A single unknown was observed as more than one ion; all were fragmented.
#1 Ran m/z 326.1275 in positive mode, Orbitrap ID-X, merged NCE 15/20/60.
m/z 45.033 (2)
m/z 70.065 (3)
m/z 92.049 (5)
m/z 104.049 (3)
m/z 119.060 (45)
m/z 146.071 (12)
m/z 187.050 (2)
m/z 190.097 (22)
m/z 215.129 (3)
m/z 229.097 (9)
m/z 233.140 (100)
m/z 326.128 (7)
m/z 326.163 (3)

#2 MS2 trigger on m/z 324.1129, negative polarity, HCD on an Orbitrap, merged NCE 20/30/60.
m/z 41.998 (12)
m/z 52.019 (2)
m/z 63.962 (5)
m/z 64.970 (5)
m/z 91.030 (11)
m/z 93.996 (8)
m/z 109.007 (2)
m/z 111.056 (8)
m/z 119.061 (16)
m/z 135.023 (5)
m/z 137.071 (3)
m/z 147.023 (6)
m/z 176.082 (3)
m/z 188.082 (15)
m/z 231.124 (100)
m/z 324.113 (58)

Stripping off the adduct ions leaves 325.1202 from 326.1275 as [M+H]+, 325.1202 from 324.1129 as [M-H]-.
Question: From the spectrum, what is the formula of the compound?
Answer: C13H19N5O3S
Question: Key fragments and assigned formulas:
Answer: from the [M-H]- precursor, 231.124 C12H15N4O-, 119.061 C7H7N2-, 93.996 CH4NO2S-, 91.030 C5H3N2-, 41.998 CNO-
Question: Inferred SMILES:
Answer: CNS(=O)(=O)N1CCN(C(=O)c2ccnc(C3CC3)n2)CC1
